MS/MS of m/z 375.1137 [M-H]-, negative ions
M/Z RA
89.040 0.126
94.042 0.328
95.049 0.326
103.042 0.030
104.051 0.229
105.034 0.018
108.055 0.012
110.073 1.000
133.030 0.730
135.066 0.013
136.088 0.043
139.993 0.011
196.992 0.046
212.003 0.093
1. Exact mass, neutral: 376.1205
2. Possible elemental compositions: C17H20N4O4S (+1.2 ppm), C21H12N8 (+6.6 ppm), C10H21FN4O10 (-8.5 ppm), C11H25N2O10P (-9.9 ppm); 128 CHNOPSFCl formulas within 10 ppm
3. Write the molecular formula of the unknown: C17H20N4O4S
4. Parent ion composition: C17H19N4O4S-
5. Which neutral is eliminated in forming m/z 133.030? C9H14N4O2S
6. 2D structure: CC(C)c1nc2n(n1)CCCC2NS(=O)(=O)c1ccc2c(c1)C(=O)OC2
7. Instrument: Bruker timsTOF Pro 2
8. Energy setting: 60 eV
9. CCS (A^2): 187.7
